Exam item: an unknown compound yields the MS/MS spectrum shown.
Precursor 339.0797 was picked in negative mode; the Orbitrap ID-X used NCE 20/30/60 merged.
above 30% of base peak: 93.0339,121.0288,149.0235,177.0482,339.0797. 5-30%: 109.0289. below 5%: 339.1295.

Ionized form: [M-H]-. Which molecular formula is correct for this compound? C18H16N2O3S. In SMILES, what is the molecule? CCc1cccc2sc(NC(=O)C3COc4ccccc4O3)nc12.
